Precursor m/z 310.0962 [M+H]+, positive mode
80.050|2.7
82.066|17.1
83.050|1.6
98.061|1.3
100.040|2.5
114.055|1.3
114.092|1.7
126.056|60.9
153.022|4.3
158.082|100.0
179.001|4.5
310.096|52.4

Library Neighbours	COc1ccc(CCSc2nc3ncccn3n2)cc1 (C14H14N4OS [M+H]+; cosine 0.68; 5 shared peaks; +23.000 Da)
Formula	C14H16ClN3O3
Groups	alcohol; methoxy; benzene ring; pyrrolidine; aryl chloride
Smiles	COC1CC(CO)N(c2nc(-c3cccc(Cl)c3)no2)C1
Instrument	Bruker timsTOF Pro 2
Collision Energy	20 eV
Ccs	171.5
